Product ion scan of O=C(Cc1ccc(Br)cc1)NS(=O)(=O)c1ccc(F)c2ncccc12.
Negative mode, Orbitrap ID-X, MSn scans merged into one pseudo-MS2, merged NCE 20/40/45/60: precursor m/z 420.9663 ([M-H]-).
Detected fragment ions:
M 5–30 %: m/z 41.998 77.965 78.919 78.973 79.981 114.035 142.030 146.041
S > 30 %: m/z 161.052 162.036 225.014 420.966
